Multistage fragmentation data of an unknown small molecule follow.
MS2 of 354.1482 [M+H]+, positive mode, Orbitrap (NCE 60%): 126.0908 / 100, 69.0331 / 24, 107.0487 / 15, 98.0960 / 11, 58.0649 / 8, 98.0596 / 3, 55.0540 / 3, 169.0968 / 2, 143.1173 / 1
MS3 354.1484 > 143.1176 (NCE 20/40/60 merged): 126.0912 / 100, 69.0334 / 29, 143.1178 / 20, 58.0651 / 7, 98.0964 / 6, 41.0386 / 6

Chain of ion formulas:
C16H24N3O4S+ -(C9H9NO3S)-> C7H15N2O+
Question: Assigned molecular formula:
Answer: C16H23N3O4S
Question: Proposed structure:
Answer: CC(CN1CCCC1=O)NC(=O)NCc1ccc(S(C)(=O)=O)cc1
